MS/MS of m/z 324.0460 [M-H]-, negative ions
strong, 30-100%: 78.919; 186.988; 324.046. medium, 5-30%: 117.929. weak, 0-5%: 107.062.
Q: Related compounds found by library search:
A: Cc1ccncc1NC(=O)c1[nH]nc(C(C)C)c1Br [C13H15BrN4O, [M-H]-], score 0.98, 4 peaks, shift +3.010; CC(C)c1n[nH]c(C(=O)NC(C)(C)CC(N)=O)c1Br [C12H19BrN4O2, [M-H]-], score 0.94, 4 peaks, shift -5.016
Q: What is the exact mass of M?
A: 325.0538
Q: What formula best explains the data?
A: C12H16BrN5O
Q: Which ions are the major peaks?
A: 186.988 C6H8BrN2-, 78.919 Br-
Q: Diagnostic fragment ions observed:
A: 78.919 = bromide
Q: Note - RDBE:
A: 7
Q: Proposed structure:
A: CCn1cc(NC(=O)c2[nH]nc(C(C)C)c2Br)cn1
Q: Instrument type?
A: Bruker timsTOF Pro 2
Q: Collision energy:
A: stepped 20/40/60 eV
Q: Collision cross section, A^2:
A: 172.8
